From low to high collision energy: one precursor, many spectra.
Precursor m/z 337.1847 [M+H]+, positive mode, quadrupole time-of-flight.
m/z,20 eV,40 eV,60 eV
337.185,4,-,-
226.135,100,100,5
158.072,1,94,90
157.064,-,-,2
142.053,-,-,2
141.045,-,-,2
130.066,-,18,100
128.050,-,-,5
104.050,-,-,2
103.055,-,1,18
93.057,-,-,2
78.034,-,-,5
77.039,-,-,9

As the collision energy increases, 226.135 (C11H17FN3O+) gives way to 130.066 (C9H8N+) as the dominant ion.
formula	C17H22F2N4O
smiles	OCC(F)(F)CNCc1cn(C2CCCC2)nc1-c1ccccn1
